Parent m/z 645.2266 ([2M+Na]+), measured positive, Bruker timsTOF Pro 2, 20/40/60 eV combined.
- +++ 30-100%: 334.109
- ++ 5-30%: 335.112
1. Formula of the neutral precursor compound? C16H14FN5O
2. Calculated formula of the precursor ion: C32H28F2N10NaO2+
